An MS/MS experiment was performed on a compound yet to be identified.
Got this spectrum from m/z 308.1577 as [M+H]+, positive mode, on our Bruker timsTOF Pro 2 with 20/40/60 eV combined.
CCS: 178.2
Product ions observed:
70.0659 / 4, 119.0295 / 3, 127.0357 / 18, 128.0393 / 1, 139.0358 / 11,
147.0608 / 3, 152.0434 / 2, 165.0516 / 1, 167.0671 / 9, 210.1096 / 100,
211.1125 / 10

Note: [M+H]+ assumed; M = 308.1577 - 1.0073 = 307.1504 Da.
Within 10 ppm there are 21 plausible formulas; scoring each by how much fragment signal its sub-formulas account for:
C13H20F3N3O2 -1.1 ppm, 19%
C11H25N5OS2 +1.2 ppm, 69%
C16H19F2N3O +2.6 ppm, 97%
C9H16F3N9 +7.6 ppm, 89%
C16H19F2N3O is favoured by the fragmentation data (+2.6 ppm; RDBE 8).
Candidate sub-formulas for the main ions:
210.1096 C12H14F2N+, loss of C4H6N2O
167.0671 C10H9F2+, loss of C6H11N3O
139.0358 C8H5F2+, loss of C8H15N3O
127.0357 C7H5F2+, loss of C9H15N3O
70.0659 C4H8N+, loss of C12H12F2N2O
The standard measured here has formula C16H19F2N3O and structure CCc1noc(CN2CCC(c3ccc(F)c(F)c3)CC2)n1.
